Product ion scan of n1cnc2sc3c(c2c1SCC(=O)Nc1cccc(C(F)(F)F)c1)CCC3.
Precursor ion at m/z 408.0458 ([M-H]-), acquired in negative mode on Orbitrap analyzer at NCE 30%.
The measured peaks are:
major (30-100%) | 207.0047 [C9H7N2S2-]	334.0623
moderate (5-30%) | 176.9983	190.0437	191.0277	216.9932	221.0204
minor (0-5%) | 408.0452 [C18H13F3N3OS2-]
